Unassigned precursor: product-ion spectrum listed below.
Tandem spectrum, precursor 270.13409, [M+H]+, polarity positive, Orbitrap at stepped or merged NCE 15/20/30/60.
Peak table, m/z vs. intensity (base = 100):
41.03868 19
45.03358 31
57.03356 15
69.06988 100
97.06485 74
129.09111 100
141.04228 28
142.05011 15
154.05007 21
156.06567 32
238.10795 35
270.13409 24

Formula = C13H19NO5
Name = 2-(1-hydroxy-1-methoxy-3-methylbutyl)-6-methyl-5H-[1,3]dioxolo[4,5-c]pyridin-4-one
Smiles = C(C)(C)CC(O)(OC)C1Oc2cc(C)[nH]c(=O)c2O1
